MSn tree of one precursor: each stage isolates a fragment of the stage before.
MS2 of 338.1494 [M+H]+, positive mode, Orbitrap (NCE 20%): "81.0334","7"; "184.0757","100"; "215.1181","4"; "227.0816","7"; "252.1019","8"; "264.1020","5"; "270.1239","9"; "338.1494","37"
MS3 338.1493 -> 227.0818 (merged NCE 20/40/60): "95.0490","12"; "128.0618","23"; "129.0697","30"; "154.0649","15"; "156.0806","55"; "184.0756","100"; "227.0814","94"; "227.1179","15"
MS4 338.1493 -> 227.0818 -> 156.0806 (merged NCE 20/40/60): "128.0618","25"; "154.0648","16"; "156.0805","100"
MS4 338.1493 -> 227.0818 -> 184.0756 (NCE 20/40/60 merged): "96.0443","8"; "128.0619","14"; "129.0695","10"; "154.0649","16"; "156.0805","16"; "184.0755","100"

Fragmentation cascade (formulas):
C19H20N3O3+ -(C6H9NO)-> C13H11N2O2+ -(C2HNO2)-> C11H10N+
C19H20N3O3+ -(C6H9NO)-> C13H11N2O2+ -(CHNO)-> C12H10NO+
formula	C19H19N3O3
smiles	CN(Cc1cccnc1Oc1ccccc1)C(=O)NCc1ccco1
name	3-[(FURAN-2-YL)METHYL]-1-METHYL-1-[(2-PHENOXYPYRIDIN-3-YL)METHYL]UREA
